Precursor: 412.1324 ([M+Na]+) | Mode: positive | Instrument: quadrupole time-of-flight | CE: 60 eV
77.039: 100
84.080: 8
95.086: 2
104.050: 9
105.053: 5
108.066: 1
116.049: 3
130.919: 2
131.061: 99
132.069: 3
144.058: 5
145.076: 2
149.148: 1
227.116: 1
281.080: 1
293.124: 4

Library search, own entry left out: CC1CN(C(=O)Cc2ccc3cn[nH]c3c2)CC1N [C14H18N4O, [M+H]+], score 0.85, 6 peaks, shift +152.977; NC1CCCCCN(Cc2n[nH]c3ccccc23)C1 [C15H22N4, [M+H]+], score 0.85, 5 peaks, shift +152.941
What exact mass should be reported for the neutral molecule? 389.1423
Formulas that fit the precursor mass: C20H19N7S (+2.4 ppm), C17H25FNO6P (+7.3 ppm), C16H21F2N3O6 (+8.6 ppm); 110 CHNOPSFCl formulas within 10 ppm
Q: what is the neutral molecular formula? C20H19N7S
Precursor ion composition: C20H19N7NaS+
What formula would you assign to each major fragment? 77.039 C6H5+
Which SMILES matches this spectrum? c1(-n2nnnc2CSc2nnc(-c3ccccc3C)n2CC=C)ccccc1
